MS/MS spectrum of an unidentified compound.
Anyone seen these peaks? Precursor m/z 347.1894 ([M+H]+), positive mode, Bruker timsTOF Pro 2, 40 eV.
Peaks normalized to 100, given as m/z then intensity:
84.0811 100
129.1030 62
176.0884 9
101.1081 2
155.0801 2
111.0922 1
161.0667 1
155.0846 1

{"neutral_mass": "346.1805", "precursor_ion": "C18H24FN4O2+", "fragments": "176.0884 C11H11FN+, 129.1030 C6H13N2O+, 84.0811 C5H10N+", "formula": "C18H23FN4O2", "smiles": "Cn1cc(CCNC(=O)NC2CCCCNC2=O)c2ccc(F)cc21"}
